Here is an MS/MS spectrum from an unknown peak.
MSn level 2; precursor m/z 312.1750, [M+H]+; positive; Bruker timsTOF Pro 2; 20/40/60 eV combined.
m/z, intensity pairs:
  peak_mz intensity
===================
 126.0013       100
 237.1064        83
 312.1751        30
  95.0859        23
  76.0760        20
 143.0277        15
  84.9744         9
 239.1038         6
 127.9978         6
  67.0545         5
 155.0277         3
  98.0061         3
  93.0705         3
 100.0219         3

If [M+H]+ is correct, the neutral compound is 312.1750 - 1.0073 = 311.1677 Da.
10 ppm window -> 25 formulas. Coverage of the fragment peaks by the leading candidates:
C15H25N3O2S +3.1 ppm, 96%
C14H27ClFNO3 +4.4 ppm, 44%
C13H27FNO4P +5.0 ppm, 55%
C10H26ClN7S +5.9 ppm, 41%
C8H22FN9OS +8.1 ppm, 59%
Best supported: C15H25N3O2S, mass error +3.1 ppm, RDBE 5.
Major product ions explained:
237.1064 C12H17N2OS+, loss of C3H9NO
155.0277 C6H7N2OS+, loss of C9H19NO
143.0277 C5H7N2OS+, loss of C10H19NO
126.0013 C5H4NOS+, loss of C10H22N2O
98.0061 C4H4NS+, loss of C11H22N2O2
95.0859 C7H11+, loss of C8H15N3O2S
76.0760 C3H10NO+, loss of C12H16N2OS
67.0545 C5H7+, loss of C10H19N3O2S
Fragment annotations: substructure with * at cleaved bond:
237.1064 *C1(CNC(=O)c2csnc2C)CCCCC1
155.0277 *CNC(=O)c1csnc1C
143.0277 *NC(=O)c1csnc1C
126.0013 *C(=O)c1csnc1C
Conclusion: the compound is Cc1nscc1C(=O)NCC1(N(C)CCO)CCCCC1, formula C15H25N3O2S.
